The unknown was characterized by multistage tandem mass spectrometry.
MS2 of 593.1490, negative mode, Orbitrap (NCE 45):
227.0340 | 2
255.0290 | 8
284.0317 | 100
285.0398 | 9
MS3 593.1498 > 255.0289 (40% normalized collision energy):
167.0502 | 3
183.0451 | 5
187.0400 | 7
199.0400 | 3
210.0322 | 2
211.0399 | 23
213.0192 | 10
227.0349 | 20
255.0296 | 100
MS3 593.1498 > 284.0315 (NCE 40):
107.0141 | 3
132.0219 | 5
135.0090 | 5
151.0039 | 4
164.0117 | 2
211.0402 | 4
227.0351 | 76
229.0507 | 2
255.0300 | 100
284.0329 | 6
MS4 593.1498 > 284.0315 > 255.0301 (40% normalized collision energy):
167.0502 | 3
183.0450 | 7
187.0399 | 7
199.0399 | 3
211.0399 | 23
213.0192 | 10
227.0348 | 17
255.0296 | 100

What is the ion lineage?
C27H29O15- -(C13H22O10)-> C14H7O5-
C27H29O15- -(C12H21O9)-> C15H8O6- -(CHO)-> C14H7O5-
{"adduct": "[M-H]-", "formula": "C27H30O15", "np_class": "Shikimates and Phenylpropanoids / Flavonoids / Flavonols", "name": "Kaempferol-3-glucorhamnoside", "smiles": "CC1OC(OC2C(Oc3c(-c4ccc(O)cc4)oc4cc(O)cc(O)c4c3=O)OC(CO)C(O)C2O)C(O)C(O)C1O"}
